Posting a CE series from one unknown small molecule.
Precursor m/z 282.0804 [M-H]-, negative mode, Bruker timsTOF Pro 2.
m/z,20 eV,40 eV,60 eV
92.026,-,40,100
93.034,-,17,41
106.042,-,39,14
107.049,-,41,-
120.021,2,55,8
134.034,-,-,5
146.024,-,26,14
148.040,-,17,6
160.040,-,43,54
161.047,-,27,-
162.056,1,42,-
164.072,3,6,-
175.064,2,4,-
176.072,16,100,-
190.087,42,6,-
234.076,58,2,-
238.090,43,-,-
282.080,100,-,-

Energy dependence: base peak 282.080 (C13H16NO4S-) at low CE -> 92.026 (C6H4O-) at high CE.
Q: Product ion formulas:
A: 238.090 C12H16NO2S-, 234.076 C12H12NO4-, 190.087 C11H12NO2-, 176.072 C10H10NO2-, 162.056 C9H8NO2-, 161.047 C9H7NO2-, 160.040 C9H6NO2-, 148.040 C8H6NO2-
Q: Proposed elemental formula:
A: C13H17NO4S
Q: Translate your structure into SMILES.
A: COc1ccc(C(=O)NC(CCSC)C(=O)O)cc1
